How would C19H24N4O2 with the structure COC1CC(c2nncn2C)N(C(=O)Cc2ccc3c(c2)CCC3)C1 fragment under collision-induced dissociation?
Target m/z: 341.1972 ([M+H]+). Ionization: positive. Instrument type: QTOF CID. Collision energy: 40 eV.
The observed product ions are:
> 30 %: m/z 84.056 / 100.076 / 131.086
5–30 %: m/z 68.050
≤ 5 %: m/z 91.055 / 159.081 / 170.097 / 183.125 / 198.128 / 226.124 / 258.149
Collision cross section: 180.2
